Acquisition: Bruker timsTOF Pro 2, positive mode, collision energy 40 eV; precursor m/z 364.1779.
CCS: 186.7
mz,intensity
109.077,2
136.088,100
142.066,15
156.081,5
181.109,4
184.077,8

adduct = [M+H]+
formula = C20H21N5O2
precursor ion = C20H22N5O2+
smiles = Cn1ncc2c1CCN(C(=O)CCc1cncc3ccccc13)C2C(N)=O
